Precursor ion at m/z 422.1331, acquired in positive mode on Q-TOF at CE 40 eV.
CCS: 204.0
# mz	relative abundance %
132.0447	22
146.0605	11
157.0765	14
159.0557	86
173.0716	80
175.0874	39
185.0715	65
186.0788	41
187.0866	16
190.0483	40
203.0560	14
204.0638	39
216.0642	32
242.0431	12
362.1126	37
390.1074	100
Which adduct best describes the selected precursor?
[M+H]+
Neutral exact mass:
421.1249
The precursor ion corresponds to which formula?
C20H19F3N3O4+
Dominant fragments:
390.1074 C19H15F3N3O3+, 185.0715 C11H9N2O+, 159.0557 C9H7N2O+
Determine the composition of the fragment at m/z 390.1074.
C19H15F3N3O3+
Detected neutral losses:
CH4O (methanol) to 390.1074
Which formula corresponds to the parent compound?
C20H18F3N3O4
Note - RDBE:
12
Groups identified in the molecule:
lactam, methoxy, aniline nitrogen, benzene ring, trifluoromethyl
Report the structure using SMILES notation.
COCc1nc2cc(NC3CCN(c4cccc(OC(F)(F)F)c4)C3=O)ccc2o1
